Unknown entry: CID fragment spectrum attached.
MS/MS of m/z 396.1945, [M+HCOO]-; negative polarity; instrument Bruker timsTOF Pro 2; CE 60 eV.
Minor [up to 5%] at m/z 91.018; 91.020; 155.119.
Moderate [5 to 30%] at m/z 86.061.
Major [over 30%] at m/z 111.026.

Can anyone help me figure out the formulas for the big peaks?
155.119 C8H15N2O-; 111.026 C6H4FO-; 86.061 C4H8NO-
The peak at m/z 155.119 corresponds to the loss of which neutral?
C11H12FNO4
What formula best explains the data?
C18H26FN3O3
Total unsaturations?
7
Translate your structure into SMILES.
CCNC(=O)C1CCCN(C(=O)NC(C)COc2ccc(F)cc2)C1
